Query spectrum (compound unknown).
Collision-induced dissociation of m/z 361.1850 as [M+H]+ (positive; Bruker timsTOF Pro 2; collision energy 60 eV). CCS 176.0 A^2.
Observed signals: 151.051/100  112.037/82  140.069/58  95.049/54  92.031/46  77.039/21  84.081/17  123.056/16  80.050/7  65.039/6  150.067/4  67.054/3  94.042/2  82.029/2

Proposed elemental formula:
C16H23F3N4O2
Give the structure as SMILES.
CCN(CC1CCN(C(=O)c2c(C)c(C)n[nH]c2=O)C1)CC(F)(F)F
